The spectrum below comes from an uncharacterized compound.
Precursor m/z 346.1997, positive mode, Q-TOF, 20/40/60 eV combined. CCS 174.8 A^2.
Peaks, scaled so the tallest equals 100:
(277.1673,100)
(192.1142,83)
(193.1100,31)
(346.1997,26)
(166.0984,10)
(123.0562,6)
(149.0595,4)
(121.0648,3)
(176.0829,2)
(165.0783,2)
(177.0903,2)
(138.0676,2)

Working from [M+H]+: M = 346.1997 - 1.0073 = 345.1924 Da.
Of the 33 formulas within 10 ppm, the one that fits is C16H23N7O2 (+3.2 ppm, RDBE 9).
Major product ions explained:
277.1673 C14H21N4O2+, loss of C2H3N3
193.1100 C9H13N4O+, loss of C7H11N3O
192.1142 C10H14N3O+, loss of C6H10N4O
166.0984 C8H12N3O+, loss of C8H12N4O
123.0562 C6H7N2O+, loss of C10H17N5O
Output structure COc1cc(C)nc(N2CCN(C(=O)CCCn3cncn3)CC2)n1, formula C16H23N7O2.
